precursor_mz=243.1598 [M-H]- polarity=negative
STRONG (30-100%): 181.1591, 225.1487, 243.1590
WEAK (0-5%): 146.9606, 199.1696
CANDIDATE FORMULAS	C13H24O4 (-1.6 ppm), C14H25FS (+4.0 ppm)
FORMULA	C13H24O4
FRAGMENTS	225.1487 C13H21O3-; 181.1591 C12H21O-
NEUTRAL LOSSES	H2O (water) to 225.1487
CLASS	Fatty acids and conjugates
SMILES	C(CCCCCC(=O)O)CCCCCC(=O)O
NAME	Tridecanedioic acid
REPORTED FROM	Arabidopsis thaliana
INSTRUMENT	Orbitrap ID-X
COLLISION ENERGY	NCE 30
